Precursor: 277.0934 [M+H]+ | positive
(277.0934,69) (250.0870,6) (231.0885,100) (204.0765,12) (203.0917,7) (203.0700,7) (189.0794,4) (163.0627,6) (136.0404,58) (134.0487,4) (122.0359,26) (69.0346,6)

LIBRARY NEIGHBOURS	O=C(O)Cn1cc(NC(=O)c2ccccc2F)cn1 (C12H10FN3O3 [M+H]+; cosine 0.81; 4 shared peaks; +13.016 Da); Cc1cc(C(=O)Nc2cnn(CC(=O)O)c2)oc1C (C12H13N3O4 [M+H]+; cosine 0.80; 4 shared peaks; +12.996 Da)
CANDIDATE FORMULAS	C12H12N4O4 (+1.0 ppm), C12H20O3S2 (+2.7 ppm), C9H16ClF3N2O2 (+3.2 ppm), C9H19ClF2N2OS (-4.9 ppm), C10H17FN4S2 (-6.3 ppm); 32 CHNOPSFCl formulas within 10 ppm
FORMULA	C12H12N4O4
NAME	2-[4-(5-cyclopropyl-1,2-oxazole-3-amido)-1H-pyrazol-1-yl]acetic acid
SMILES	O=C(O)Cn1cc(NC(=O)c2cc(C3CC3)on2)cn1
INSTRUMENT	Bruker timsTOF Pro 2
COLLISION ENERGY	20/40/60 eV combined
CCS	169.7
